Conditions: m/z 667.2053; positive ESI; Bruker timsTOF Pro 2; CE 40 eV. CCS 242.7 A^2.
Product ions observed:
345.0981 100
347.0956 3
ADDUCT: [2M+Na]+
FORMULA: C16H19ClN2O3
